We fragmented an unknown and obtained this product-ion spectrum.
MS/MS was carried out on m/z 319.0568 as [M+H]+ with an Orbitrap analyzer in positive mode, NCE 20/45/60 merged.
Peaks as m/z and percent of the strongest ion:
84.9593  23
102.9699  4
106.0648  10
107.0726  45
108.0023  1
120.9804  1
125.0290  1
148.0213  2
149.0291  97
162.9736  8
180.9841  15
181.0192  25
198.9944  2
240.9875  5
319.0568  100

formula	C15H14N2O2S2
groups	aniline nitrogen, sulfonamide, benzene ring, thiazole
smiles	Cc1nc2ccc(S(=O)(=O)Nc3ccccc3C)cc2s1
